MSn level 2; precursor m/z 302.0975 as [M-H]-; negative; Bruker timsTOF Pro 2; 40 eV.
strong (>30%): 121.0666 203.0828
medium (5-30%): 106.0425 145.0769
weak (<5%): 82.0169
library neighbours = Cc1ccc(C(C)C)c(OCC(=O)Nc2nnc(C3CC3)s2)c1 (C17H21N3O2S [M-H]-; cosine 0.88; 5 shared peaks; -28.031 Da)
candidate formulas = C15H17N3O2S (+2.1 ppm), C14H19ClFNO3 (+3.4 ppm), C9H17ClF3N5O (-8.6 ppm), C12H21N3O2S2 (-9.0 ppm); 46 CHNOPSFCl formulas within 10 ppm
formula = C15H17N3O2S
smiles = CCc1ccccc1OCC(=O)Nc1nnc(C2CC2)s1
